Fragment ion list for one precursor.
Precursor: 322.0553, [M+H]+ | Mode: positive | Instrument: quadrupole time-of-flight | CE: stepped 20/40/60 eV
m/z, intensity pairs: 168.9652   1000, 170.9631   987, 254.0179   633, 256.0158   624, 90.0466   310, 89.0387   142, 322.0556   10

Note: [M+H]+ assumed; M = 322.0553 - 1.0073 = 321.0480 Da.
Allowing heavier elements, C14H16BrN3O fits at +1.1 ppm (RDBE 8).
Explaining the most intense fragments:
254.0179 C11H13BrNO+, loss of C3H4N2
168.9652 C7H6Br+, loss of C7H11N3O
90.0466 C7H6+, loss of C7H11BrN3O
89.0387 C7H5+, loss of C7H12BrN3O
The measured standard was N-[(2-bromophenyl)methyl]-N-[2-(1H-imidazol-1-yl)ethyl]acetamide (C14H16BrN3O), SMILES CC(=O)N(CCn1ccnc1)Cc1ccccc1Br.
